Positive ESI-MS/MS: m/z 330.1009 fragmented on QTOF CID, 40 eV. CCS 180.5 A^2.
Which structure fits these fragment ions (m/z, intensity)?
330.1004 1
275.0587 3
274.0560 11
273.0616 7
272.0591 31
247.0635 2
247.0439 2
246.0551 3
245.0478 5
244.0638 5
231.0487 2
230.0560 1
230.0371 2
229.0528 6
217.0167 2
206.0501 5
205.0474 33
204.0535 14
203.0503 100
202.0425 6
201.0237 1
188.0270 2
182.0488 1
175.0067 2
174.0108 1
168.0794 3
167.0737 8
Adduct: [M+H]+
Neutral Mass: 329.0931
Formula: C17H16ClN3O2
Groups: methoxy; benzene ring; pyridine; aryl chloride
Smiles: COCCc1noc(-c2cc(C3CC3)nc3ccc(Cl)cc23)n1
Name: 6-chloro-2-cyclopropyl-4-[3-(2-methoxyethyl)-1,2,4-oxadiazol-5-yl]quinoline
